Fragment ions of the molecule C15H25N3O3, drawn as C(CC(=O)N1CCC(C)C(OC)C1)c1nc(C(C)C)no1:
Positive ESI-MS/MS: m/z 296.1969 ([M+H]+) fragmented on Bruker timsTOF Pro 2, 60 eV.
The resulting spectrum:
Tall (above 30% of base peak): 98.097 [C6H12N+]. Medium (5-30%): 81.071 [C6H9+],79.055 [C6H7+],82.065 [C5H8N+],96.081 [C6H10N+],100.041 [C4H6NO2+],96.046 [C5H6NO+],77.039 [C6H5+].
